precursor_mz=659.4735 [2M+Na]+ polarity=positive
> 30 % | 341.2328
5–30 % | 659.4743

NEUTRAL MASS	318.2420
FORMULA	C18H30N4O
INSTRUMENT	Bruker timsTOF Pro 2
COLLISION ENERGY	20 eV
CCS	259.6
